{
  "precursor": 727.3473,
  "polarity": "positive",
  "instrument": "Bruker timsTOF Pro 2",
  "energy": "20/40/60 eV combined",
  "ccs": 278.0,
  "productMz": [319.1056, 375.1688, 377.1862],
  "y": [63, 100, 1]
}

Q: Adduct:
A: [2M+Na]+
Q: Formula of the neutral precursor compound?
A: C21H24N2O3
Q: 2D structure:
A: Cc1ccc(C(=O)N2CCCc3cc(C(=O)OC(C)(C)C)ccc32)cn1
Q: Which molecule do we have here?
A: tert-butyl 1-(6-methylpyridine-3-carbonyl)-1,2,3,4-tetrahydroquinoline-6-carboxylate
